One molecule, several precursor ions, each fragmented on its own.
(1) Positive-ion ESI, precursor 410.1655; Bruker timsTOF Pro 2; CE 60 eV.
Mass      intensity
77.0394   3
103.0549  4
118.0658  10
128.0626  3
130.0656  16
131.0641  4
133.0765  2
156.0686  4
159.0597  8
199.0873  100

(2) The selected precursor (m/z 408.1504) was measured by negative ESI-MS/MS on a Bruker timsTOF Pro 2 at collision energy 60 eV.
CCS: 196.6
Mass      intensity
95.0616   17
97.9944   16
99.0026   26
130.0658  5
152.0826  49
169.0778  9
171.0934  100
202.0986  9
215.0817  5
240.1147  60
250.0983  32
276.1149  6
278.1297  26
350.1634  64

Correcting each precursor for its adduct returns 409.1582 from 410.1655 as [M+H]+; 409.1577 from 408.1504 as [M-H]-.
1. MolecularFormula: C21H23N5O2S
2. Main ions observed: from the [M-H]- precursor, 250.0983 C15H12N3O-, 240.1147 C14H14N3O-, 171.0934 C11H11N2-, 152.0826 C7H10N3O-, 99.0026 C3H3N2S-
3. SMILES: Cc1nn(-c2ccccc2)c(C)c1C(=O)N1CCCC(C(=O)Nc2nccs2)C1
